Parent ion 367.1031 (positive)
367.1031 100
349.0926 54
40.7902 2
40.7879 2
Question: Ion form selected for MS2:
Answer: [M+H]+
Question: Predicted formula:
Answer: C18H14N4O5
Question: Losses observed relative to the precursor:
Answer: H2O (water) to 349.0926
Question: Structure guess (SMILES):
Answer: c1cnc(Nc2cccc(C(=O)O)c2)nc1Nc1ccc(O)c(C(=O)O)c1
Question: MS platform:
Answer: Orbitrap ID-X
Question: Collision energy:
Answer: NCE 20%
